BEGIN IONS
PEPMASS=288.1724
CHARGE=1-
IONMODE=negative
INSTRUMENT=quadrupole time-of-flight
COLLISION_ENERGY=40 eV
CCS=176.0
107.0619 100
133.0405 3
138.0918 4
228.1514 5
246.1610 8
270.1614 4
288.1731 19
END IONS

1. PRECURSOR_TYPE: [M-H]-
2. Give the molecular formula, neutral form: C16H23N3O2
3. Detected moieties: amide; pyridine; piperidine
4. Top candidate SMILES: CC(=O)N1CCC(CCC(=O)Nc2ccncc2C)CC1
